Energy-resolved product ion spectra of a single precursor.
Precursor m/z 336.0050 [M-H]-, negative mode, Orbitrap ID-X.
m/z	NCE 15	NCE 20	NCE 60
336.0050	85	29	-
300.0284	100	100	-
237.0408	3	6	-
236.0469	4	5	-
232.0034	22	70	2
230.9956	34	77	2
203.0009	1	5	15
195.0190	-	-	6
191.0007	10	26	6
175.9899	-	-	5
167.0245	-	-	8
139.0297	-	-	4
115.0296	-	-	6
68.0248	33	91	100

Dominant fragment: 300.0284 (C13H7ClN5O2-) at low energy, 68.0248 (C2H2N3-) at high energy.
Which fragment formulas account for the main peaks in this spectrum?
300.0284 C13H7ClN5O2-, 230.9956 C11H4ClN2O2-, 203.0009 C10H4ClN2O-, 68.0248 C2H2N3-
Assigned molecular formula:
C13H9Cl2N5O2
SMILES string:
Cc1onc(-c2c(Cl)cccc2Cl)c1C(=O)Nn1cnnc1
